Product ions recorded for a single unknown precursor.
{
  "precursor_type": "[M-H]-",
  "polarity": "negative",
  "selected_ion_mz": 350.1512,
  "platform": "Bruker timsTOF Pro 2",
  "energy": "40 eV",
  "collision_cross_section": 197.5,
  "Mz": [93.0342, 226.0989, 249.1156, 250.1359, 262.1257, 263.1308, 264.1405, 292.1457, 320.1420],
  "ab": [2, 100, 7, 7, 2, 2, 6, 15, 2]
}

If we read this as [M-H]-, the neutral should be 350.1512 + 1.0073 = 351.1585 Da.
Taking C20H21N3O3 from the 53 candidates at 10 ppm (+0.5 ppm error, RDBE 12).
Reading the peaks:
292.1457 C18H18N3O-, loss of C2H2O2
250.1359 C16H16N3-, loss of C4H4O3
226.0989 C13H12N3O-, loss of C7H8O2
Formula C20H21N3O3 - structure Cc1cc(C)c(-c2cc(NC(=O)c3occ4c3CCOC4)[nH]n2)cc1C.
